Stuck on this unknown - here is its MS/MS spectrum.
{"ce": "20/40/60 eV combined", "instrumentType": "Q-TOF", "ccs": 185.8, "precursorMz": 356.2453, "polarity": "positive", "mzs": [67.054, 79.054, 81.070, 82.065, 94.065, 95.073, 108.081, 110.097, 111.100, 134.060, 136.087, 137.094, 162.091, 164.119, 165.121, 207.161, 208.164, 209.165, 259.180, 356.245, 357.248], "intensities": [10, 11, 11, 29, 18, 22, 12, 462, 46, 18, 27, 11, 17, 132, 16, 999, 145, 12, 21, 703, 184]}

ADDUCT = [M+H]+
FORMULA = C20H29N5O
RDBE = 9
SMILES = Cc1nc(C)n(CC2CCCN(CCC(=O)N(C)c3ccccc3)C2)n1
